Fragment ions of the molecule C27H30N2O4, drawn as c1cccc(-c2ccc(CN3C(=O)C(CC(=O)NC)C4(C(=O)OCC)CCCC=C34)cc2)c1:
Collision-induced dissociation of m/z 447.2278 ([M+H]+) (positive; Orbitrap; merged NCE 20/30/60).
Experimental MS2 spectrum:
**large** 167.0857 [C13H11+]
**medium** 388.1931 [C25H26NO3+],416.1884 [C26H26NO4+]
**small** 152.0621,165.0700 [C13H9+],314.1556 [C22H20NO+],342.1505 [C23H20NO2+],447.2302 [C27H31N2O4+]
